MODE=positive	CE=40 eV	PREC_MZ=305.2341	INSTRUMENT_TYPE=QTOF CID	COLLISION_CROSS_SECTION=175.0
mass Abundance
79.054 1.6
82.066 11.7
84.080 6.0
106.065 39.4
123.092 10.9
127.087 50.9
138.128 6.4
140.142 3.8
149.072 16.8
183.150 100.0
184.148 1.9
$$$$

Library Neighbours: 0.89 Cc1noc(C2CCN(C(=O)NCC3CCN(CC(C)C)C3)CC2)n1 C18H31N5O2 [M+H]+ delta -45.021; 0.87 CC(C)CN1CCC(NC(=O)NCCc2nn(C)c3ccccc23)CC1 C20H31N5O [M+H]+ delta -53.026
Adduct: [M+H]+
Formula: C17H28N4O
Smiles: Cc1cccnc1CNC(=O)NCC1CCN(CC(C)C)C1
